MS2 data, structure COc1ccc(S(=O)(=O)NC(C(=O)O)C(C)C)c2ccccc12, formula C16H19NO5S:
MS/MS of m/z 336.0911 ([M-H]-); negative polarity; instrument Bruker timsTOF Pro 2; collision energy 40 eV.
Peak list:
157.064 100% = C11H9O- / 142.042 71% = C10H6O- / 221.021 37% / 236.038 22% / 158.038 4%
